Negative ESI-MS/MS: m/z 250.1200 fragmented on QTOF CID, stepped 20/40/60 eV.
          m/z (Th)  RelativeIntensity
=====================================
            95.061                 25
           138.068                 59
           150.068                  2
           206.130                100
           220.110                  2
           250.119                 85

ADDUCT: [M-H]-
CANDIDATE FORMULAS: C12H17N3O3 (+1.1 ppm), C7H18ClN7O (+4.5 ppm), C10H22NO4P (-5.4 ppm), C12H20ClF2N (+8.1 ppm); 9 CHNOPSFCl formulas within 10 ppm
FORMULA: C12H17N3O3
FRAGMENTS: 206.130 C11H16N3O-, 138.068 C6H8N3O-, 95.061 C5H7N2-
GROUPS: carboxylic acid; amide; pyrrolidine; pyrazole
SMILES: Cc1c(C(=O)N2CCC(C)(C(=O)O)C2)cnn1C
